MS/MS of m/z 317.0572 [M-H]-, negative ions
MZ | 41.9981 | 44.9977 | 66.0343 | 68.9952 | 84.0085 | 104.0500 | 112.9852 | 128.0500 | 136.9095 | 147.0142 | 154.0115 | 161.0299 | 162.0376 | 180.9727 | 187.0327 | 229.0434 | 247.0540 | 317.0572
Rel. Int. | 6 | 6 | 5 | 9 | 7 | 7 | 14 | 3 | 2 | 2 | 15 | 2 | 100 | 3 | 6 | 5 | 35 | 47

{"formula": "C13H13F3N2O2S", "precursor_ion": "C13H12F3N2O2S-", "fragments": "247.0540 C12H11N2O2S-; 229.0434 C12H9N2OS-; 84.0085 C3H2NO2-; 68.9952 CF3-; 66.0343 C4H4N-; 41.9981 CNO-", "smiles": "Cc1ccc(-c2c[nH]cc2C(=O)NCC(O)C(F)(F)F)s1", "instrument": "Orbitrap ID-X", "collision_energy": "stepped or merged NCE 20/30/60"}
